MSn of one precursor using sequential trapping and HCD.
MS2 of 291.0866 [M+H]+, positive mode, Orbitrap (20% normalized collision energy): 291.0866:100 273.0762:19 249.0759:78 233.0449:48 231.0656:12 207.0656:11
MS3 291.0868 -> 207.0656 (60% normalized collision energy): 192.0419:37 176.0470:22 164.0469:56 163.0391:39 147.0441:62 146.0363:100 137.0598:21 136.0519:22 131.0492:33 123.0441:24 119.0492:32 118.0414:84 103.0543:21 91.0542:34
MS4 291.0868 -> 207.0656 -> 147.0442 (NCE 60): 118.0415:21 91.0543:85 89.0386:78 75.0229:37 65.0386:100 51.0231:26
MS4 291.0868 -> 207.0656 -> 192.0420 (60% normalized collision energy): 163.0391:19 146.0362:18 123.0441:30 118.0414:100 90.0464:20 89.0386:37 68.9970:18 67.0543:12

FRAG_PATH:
C15H15O6+ -(C4H4O2)-> C11H11O4+ -(C2H4O2)-> C9H7O2+
C15H15O6+ -(C4H4O2)-> C11H11O4+ -(CH3)-> C10H8O4+
- Write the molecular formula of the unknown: C15H14O6
- Molecule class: Naphthopyranones
- Identify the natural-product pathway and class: Polyketides > Naphthalenes
- Which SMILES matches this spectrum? COc1cc(O)cc2cc3c(c(O)c12)C(=O)CC(C)(O)O3
- Putative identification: O8-Demethylfonsecin B
- Which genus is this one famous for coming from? Aspergillus
